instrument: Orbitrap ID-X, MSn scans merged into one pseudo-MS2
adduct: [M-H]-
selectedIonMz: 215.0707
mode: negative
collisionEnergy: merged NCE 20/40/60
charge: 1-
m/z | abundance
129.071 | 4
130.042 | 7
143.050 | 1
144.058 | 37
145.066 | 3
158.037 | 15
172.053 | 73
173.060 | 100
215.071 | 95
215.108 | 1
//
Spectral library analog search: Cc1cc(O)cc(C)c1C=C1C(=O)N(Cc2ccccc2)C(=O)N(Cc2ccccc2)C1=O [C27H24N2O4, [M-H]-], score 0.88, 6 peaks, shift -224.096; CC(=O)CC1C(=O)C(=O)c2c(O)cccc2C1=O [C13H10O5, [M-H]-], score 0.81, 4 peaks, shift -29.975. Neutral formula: C13H12O3. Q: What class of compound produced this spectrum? Benzenoids / Naphthalenes. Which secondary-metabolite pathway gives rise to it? Polyketides > Naphthalenes. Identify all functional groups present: ketone; phenol; benzene ring. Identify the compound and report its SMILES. CC(=O)c1c(C)cc2cccc(O)c2c1O. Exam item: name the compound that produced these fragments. Nepodin. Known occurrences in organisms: Rumex japonicus, Stypandra glauca, among others.
